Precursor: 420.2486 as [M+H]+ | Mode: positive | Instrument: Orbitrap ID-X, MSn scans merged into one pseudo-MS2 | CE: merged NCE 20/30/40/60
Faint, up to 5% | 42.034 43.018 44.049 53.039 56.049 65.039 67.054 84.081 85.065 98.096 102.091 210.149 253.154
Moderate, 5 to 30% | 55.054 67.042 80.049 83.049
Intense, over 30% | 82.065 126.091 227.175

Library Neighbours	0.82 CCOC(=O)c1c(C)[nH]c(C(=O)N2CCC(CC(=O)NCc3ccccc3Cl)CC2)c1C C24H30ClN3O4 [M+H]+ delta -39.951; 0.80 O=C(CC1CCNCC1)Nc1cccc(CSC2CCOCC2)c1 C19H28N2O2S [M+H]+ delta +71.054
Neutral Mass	419.2420
Formula	C22H33N3O5
Fragments	227.175 C12H23N2O2+; 126.091 C7H12NO+; 82.065 C5H8N+; 80.049 C5H6N+; 55.054 C4H7+
Diagnostic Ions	84.081 = tetrahydropyridinium (piperidine type)
Smiles	CCOC(=O)c1c(C)[nH]c(C(=O)N2CCC(CC(=O)NCC3CCCO3)CC2)c1C
